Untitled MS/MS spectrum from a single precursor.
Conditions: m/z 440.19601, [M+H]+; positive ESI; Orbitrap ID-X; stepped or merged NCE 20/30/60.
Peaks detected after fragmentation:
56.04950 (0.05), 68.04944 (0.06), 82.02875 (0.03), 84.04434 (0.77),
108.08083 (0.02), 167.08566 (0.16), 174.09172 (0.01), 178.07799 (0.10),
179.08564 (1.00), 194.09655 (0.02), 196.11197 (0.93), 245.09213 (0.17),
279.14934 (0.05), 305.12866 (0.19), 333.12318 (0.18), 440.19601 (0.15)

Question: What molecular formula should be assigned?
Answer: C27H25N3O3
Question: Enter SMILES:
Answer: O=C1C(CCC(=O)N2Cc3ccccc3-c3ccccc3C2)NC(=O)N1c1cccc(C)c1
